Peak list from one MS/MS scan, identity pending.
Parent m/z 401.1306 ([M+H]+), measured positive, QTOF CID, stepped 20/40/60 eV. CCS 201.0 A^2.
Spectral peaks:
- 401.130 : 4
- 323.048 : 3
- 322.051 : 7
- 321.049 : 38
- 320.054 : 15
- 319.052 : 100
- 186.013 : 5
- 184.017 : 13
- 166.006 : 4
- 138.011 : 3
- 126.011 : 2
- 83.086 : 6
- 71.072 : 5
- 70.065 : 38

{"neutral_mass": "400.1224", "precursor_ion": "C18H26ClN2O4S+", "fragments": "319.052 C12H16ClN2O4S+, 184.017 C8H7ClNO2+, 166.006 C8H5ClNO+, 83.086 C6H11+, 70.065 C4H8N+", "diagnostic_ions": "70.065 = pyrrolinium (proline/pyrrolidine immonium)", "formula": "C18H25ClN2O4S", "rdbe": "7", "groups": "amide; sulfonamide; benzene ring; pyrrolidine; aryl chloride", "smiles": "O=C(COC1CCCCC1)Nc1ccc(Cl)c(S(=O)(=O)N2CCCC2)c1", "name": "N-[4-chloro-3-(pyrrolidine-1-sulfonyl)phenyl]-2-(cyclohexyloxy)acetamide"}
